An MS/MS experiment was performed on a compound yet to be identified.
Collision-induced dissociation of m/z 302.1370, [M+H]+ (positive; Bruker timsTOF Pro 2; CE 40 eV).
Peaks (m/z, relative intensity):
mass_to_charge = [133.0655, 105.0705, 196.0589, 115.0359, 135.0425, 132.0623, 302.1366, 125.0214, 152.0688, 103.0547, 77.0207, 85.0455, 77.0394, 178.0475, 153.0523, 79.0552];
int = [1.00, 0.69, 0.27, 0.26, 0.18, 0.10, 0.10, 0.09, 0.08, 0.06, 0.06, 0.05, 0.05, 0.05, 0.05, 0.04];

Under [M+H]+, neutral M equals 302.1370 - 1.0073 = 301.1297 Da.
For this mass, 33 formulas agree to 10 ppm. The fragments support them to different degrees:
C10H16FN7O3 -0.5 ppm, 98%
C15H18F3NO2 +2.5 ppm, 100%
C13H15N7O2 +3.3 ppm, 98%
C10H19N7O2S -7.9 ppm, 97%
Best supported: C15H18F3NO2, mass error +2.5 ppm, RDBE 6.
Product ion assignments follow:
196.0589 C7H9F3NO2+, loss of C8H10
135.0425 C6H6F3+, loss of C9H13NO2
132.0623 C6H8F2N+, loss of C9H11FO2
125.0214 C4H4F3O+, loss of C11H15NO
115.0359 C6H5F2+, loss of C9H14FNO2
Which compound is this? 1-(2,3-dimethylbenzoyl)-4-(trifluoromethyl)piperidin-4-ol, C15H18F3NO2, SMILES Cc1cccc(C(=O)N2CCC(O)(C(F)(F)F)CC2)c1C.
